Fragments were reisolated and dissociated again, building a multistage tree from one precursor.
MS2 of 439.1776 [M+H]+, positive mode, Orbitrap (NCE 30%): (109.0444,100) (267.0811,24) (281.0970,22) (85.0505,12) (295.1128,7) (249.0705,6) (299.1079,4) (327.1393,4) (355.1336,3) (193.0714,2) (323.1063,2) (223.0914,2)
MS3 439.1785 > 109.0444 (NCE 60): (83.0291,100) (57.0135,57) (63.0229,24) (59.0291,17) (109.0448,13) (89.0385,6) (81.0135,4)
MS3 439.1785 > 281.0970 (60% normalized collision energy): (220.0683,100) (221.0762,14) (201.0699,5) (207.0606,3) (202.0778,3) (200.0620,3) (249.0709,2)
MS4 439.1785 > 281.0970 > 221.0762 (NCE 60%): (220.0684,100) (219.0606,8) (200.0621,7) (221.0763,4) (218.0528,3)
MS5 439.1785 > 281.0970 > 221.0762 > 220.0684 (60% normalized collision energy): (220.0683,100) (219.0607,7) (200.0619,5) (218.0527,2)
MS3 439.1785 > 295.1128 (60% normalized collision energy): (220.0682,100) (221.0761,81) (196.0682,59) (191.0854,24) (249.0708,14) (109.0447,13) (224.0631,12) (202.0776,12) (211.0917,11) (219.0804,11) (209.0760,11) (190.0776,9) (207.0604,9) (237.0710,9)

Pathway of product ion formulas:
C23H24FN4O4+ -(C16H18N4O4)-> C7H6F+
C23H24FN4O4+ -(C5H10N4O2)-> C18H14FO2+ -(C2H4O2)-> C16H10F+ -(H)-> C16H9F+
C23H24FN4O4+ -(C4H8N4O2)-> C19H16FO2+
Formula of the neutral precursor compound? C23H23FN4O4
What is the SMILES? CCOc1cc(C2C(C(=O)OC)=C(C)Nc3ncnn32)ccc1OCc1ccccc1F
